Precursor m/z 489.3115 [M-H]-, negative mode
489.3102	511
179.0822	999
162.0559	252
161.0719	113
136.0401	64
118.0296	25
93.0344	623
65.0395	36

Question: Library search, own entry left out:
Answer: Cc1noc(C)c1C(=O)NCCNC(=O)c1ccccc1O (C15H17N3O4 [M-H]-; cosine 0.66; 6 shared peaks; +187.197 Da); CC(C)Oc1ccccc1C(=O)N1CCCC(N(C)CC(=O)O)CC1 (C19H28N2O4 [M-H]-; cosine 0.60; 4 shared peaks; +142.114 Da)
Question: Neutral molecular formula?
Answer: C31H42N2O3
Question: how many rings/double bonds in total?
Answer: 12
Question: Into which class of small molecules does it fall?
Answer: Benzenoids > Benzene and substituted derivatives > Benzoic acids and derivatives
Question: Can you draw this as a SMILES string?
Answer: CCC=CCC=CCC=CCC=CCC=CCC=CCCC(=O)NCCNC(=O)c1ccccc1O
Question: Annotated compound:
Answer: Edasalonexent
Question: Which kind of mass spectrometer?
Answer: Orbitrap ID-X, MSn scans merged into one pseudo-MS2
Question: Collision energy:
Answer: stepped or merged NCE 20/40/45/60
